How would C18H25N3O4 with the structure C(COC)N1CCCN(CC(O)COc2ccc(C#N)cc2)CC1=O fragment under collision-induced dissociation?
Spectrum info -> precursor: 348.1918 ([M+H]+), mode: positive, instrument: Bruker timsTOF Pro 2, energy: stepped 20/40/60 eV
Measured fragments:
88.0765=6
102.0919=32
219.1134=100
233.1291=18
316.1664=8
320.1973=21
348.1922=24
